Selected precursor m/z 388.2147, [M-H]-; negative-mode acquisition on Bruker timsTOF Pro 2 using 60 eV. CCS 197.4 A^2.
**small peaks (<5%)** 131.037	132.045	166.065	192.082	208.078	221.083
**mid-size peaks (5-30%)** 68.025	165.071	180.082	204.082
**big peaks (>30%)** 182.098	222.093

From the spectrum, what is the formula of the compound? C23H27N5O
Functional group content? amide, tertiary amine, benzene ring, piperidine
Write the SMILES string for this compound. O=C(CN1CCC(Cn2ccnn2)CC1)Nc1ccccc1Cc1ccccc1
